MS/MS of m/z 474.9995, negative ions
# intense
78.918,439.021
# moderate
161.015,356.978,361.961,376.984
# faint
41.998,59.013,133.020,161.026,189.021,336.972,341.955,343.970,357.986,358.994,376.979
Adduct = [M+Cl]-
Formula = C17H15BrF2N4O3
Neutral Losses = ClH (hydrogen chloride) to 439.021
Class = Benzenoids > Benzene and substituted derivatives > Benzoic acids and derivatives
Name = Binimetinib
Smiles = Cn1cnc2c(F)c(Nc3ccc(Br)cc3F)c(C(=O)NOCCO)cc21
Instrument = Orbitrap ID-X, MSn scans merged into one pseudo-MS2
Collision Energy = stepped or merged NCE 15/20/40/60
